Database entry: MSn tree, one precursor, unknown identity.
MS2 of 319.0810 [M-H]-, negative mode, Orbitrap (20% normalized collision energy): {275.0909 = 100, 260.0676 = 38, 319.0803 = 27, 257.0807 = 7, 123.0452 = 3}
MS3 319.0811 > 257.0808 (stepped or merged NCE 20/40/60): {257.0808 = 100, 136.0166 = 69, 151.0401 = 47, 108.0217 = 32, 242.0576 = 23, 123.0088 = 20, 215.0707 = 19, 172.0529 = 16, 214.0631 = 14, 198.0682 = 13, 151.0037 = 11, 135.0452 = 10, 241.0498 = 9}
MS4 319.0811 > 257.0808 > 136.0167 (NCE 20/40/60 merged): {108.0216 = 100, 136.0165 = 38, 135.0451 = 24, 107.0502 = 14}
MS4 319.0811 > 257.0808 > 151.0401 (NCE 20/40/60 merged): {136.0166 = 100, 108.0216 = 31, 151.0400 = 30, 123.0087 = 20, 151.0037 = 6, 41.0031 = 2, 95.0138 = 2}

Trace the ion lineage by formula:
C16H15O7- -(CH2O3)-> C15H13O4- -(C8H9O)-> C7H4O3-
C16H15O7- -(CH2O3)-> C15H13O4- -(C7H6O)-> C8H7O3-
{"formula": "C16H16O7", "smiles": "COc1cc(O)c(Oc2cc(C)cc(O)c2C(=O)O)c(CO)c1", "name": "barceloneic acid A"}
